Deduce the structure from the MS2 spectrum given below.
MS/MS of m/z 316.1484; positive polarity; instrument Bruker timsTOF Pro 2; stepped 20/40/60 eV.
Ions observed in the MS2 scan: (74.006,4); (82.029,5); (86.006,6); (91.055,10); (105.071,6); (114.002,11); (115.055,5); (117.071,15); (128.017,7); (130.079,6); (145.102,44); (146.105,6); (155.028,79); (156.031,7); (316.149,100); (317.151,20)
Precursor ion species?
[M+H]+
Monoisotopic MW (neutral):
315.1405
How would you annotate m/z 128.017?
C5H6NOS+
Proposed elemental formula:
C17H21N3OS
Note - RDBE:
9
Write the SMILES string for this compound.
CNc1snc(C)c1C(=O)NCC1CCCc2ccccc21
Molecule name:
3-methyl-5-(methylamino)-N-[(1,2,3,4-tetrahydronaphthalen-1-yl)methyl]-1,2-thiazole-4-carboxamide
